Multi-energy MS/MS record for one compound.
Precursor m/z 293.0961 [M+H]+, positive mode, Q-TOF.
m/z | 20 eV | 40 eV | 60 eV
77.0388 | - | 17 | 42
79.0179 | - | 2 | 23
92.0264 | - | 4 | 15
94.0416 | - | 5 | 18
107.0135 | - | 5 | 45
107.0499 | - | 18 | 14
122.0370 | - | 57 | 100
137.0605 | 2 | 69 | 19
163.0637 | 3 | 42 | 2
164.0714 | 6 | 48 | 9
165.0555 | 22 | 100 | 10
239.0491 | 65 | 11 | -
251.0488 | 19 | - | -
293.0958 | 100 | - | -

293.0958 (C14H17N2O3S+) rules the low-energy spectrum, and 122.0370 (C7H6O2+) rules the high-energy one.
fragments: 251.0488 C11H11N2O3S+, 239.0491 C10H11N2O3S+, 137.0605 C8H9O2+, 122.0370 C7H6O2+, 107.0499 C7H7O+, 94.0416 C6H6O+, 92.0264 C6H4O+, 77.0388 C6H5+
formula: C14H16N2O3S
smiles: COc1cc(OC)cc(-c2nnc(SC3CCC3)o2)c1
name: 2-(cyclobutylsulfanyl)-5-(3,5-dimethoxyphenyl)-1,3,4-oxadiazole
